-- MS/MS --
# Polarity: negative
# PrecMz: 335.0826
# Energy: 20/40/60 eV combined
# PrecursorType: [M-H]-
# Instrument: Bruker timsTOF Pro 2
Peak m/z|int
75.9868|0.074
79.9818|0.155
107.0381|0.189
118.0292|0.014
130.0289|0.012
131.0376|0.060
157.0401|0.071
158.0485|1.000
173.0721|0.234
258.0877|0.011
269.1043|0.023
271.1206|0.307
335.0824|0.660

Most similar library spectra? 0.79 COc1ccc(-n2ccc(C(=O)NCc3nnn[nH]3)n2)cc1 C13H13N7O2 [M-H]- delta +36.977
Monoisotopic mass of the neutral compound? 336.0892
Molecular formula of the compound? C14H16N4O4S
Peak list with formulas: 173.0721 C10H9N2O-; 79.9818 H2NO2S-; 75.9868 CH2NOS-
SMILES: COc1ccc(-n2ccc(C(=O)N3CC(S(N)(=O)=O)C3)n2)cc1
Compound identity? 1-[1-(4-methoxyphenyl)-1H-pyrazole-3-carbonyl]azetidine-3-sulfonamide
